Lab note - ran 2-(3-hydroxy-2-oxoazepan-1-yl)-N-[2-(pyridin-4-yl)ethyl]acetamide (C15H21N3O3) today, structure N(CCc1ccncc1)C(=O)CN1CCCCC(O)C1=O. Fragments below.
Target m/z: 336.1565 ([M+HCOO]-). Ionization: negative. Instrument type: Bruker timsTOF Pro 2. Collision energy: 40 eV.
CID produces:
{"mz_values": [185.093, 167.083, 157.098, 155.083, 139.088, 137.071, 99.058, 92.051, 83.025],
 "intensity_values": [3, 60, 23, 45, 15, 6, 3, 100, 18],
 "ann": ["C8H13N2O3-", "C8H11N2O2-", "C7H13N2O2-", "C7H11N2O2-", "C7H11N2O-", "C7H9N2O-", "C4H7N2O-", "C6H6N-", "C3H3N2O-"]}
Ion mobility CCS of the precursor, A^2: 179.8
